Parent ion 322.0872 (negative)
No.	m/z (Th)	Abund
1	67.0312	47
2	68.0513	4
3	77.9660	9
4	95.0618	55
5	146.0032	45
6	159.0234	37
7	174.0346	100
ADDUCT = [M-H]-
FORMULA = C14H17N3O4S
FRAGMENTS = 174.0346 C5H8N3O2S-, 159.0234 C5H7N2O2S-, 146.0032 C3H4N3O2S-, 95.0618 C5H7N2-, 77.9660 NO2S-, 67.0312 C3H3N2-
SMILES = CCn1nccc1S(=O)(=O)NC(Cc1ccccc1)C(=O)O
INSTRUMENT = Bruker timsTOF Pro 2
COLLISION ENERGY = 40 eV
CCS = 168.3
